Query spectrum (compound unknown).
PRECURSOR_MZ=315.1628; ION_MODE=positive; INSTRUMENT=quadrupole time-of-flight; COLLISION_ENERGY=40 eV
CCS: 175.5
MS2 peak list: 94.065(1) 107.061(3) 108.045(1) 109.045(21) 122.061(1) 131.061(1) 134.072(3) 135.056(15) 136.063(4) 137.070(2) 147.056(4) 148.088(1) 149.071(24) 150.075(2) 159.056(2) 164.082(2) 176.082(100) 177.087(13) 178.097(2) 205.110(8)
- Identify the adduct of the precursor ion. [M+H]+
- Which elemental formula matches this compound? C17H19FN4O
- Proposed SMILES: Cc1oc2nc(CN(C)Cc3cccc(F)c3)nc(N)c2c1C
